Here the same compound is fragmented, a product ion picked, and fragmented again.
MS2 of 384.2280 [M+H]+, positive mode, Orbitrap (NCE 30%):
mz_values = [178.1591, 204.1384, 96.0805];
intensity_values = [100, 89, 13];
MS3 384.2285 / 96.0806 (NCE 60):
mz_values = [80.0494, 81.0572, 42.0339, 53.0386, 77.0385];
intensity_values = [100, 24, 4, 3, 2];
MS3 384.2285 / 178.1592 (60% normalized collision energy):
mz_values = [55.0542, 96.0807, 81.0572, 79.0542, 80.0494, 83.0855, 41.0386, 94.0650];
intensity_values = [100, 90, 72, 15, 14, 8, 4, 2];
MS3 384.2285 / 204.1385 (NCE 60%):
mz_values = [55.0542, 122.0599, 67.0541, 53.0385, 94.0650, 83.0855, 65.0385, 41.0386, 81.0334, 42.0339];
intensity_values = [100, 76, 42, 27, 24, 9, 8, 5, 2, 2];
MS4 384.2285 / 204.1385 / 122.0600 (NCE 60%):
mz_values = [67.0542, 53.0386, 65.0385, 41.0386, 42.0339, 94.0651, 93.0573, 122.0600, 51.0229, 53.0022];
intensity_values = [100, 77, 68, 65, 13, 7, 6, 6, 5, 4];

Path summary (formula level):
C22H30N3O3+, minus C16H20N2O3 gives C6H10N+
C22H30N3O3+, minus C10H10N2O3 gives C12H20N+
C22H30N3O3+, minus C9H12N2O2 gives C13H18NO+, minus C6H10 gives C7H8NO+
Formula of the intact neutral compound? C22H29N3O3. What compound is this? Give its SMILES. COc1cc(NC(=O)c2cc(C)n(C3CCCCC3)c2C)ccc1NC(C)=O. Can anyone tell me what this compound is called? 1-cyclohexyl-N-(4-acetamido-3-methoxyphenyl)-2,5-dimethyl-1H-pyrrole-3-carboxamide.
